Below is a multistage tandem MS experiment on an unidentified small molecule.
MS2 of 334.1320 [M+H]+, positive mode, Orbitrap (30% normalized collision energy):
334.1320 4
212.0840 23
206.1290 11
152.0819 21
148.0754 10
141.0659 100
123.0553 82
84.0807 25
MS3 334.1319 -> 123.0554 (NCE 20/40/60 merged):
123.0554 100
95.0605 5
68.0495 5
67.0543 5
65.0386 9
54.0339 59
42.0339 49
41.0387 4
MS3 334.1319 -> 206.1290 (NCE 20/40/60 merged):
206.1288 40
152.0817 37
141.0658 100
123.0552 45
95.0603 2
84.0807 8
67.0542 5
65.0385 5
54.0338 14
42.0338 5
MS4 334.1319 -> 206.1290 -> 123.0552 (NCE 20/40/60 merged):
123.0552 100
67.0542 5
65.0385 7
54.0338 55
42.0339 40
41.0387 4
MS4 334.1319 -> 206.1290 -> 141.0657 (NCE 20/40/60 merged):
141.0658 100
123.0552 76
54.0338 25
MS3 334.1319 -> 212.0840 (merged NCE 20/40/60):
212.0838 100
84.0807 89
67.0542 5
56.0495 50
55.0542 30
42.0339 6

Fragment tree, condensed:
C17H21ClN3O2+ -(C11H14ClNO)-> C6H7N2O+
C17H21ClN3O2+ -(C6H5ClO)-> C11H16N3O+ -(C5H9N)-> C6H7N2O+
C17H21ClN3O2+ -(C6H6N2O)-> C11H15ClNO+
What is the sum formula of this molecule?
C17H20ClN3O2
Please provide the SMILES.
Cc1[nH]nc(C(=O)N2CCC(Oc3ccccc3Cl)CC2)c1C
